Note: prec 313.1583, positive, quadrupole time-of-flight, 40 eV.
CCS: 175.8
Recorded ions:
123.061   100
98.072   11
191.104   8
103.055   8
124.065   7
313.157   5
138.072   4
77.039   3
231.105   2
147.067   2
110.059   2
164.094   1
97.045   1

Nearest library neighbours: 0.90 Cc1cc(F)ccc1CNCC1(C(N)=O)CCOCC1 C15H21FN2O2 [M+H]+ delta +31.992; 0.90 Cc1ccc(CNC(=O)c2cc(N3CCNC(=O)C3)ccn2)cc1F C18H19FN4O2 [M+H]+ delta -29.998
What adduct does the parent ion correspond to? [M+H]+
What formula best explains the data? C16H17FN6
What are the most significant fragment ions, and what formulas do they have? 191.104 C8H11N6+; 138.072 C8H9FN+; 123.061 C8H8F+; 103.055 C8H7+; 98.072 C4H8N3+
Canonical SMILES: Cc1cc(N)n(-c2cc(NCc3ccc(C)c(F)c3)ncn2)n1
